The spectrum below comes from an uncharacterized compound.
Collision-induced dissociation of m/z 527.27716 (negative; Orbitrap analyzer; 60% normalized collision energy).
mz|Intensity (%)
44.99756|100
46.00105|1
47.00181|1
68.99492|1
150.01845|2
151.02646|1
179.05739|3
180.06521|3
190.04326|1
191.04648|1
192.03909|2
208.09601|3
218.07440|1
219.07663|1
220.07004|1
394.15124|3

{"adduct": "[M+HCOO]-", "precursor_ion": "C29H39N2O7-", "formula": "C28H38N2O5", "rdbe": "11", "smiles": "C(C)Oc1cc(CNC(=O)C2CCCN(C(=O)c3cc(C)cc(C)c3)C2)cc(OCC)c1OCC"}
